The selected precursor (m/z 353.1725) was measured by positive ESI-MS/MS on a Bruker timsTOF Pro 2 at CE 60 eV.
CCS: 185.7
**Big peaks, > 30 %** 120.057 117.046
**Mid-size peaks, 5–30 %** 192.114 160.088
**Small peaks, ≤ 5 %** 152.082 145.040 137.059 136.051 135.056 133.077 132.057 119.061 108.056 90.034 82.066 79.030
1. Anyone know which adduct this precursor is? [M+H]+
2. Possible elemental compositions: C18H20N6O2 (+1.3 ppm), C15H26F6S (-2.0 ppm), C17H27F3O2S (-9.0 ppm); 58 CHNOPSFCl formulas within 10 ppm
3. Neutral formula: C18H20N6O2
4. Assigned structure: N(CC1CC(OC)CN1c1ccncn1)C(=O)c1ccc2cc[nH]c2n1
